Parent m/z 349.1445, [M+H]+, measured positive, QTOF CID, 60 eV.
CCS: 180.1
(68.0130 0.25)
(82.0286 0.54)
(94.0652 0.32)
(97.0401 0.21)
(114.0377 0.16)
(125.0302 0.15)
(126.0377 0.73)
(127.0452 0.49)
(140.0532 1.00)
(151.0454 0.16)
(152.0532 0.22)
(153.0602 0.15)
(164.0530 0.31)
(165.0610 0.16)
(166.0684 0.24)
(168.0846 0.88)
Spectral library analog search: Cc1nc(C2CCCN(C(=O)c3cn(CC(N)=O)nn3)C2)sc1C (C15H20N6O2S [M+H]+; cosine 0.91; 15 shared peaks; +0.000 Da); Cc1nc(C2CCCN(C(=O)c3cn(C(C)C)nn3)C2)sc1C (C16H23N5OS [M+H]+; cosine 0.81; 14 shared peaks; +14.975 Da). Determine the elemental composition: C15H20N6O2S. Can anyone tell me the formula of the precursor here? C15H21N6O2S+. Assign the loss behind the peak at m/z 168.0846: C6H7N5O2. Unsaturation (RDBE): 9. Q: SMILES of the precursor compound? CCc1csc(C2CCCN(C(=O)c3cn(CC(N)=O)nn3)C2)n1.
